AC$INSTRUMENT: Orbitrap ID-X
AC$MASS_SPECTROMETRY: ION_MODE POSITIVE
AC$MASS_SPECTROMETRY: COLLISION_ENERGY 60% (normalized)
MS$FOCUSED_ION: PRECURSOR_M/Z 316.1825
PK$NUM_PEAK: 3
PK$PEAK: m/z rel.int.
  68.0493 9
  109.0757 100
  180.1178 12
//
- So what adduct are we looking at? [M+H]+
- Possible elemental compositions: C18H22FN3O (+1.7 ppm), C8H20F3N9O (+3.0 ppm), C16H27FNO2P (-3.6 ppm), C17H27ClFNO (-4.1 ppm), C10H21N9O3 (-4.8 ppm); 11 CHNOPSFCl formulas within 5 ppm
- what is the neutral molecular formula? C18H22FN3O
- Which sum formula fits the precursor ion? C18H23FN3O+
- What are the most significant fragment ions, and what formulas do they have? 180.1178 C11H15FN+; 109.0757 C6H9N2+; 68.0493 C4H6N+
- What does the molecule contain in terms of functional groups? amide, benzene ring, piperidine, pyrazole, aryl fluoride
- Give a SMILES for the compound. Cc1n[nH]c(C)c1CC(=O)N1CCC(c2ccccc2F)CC1
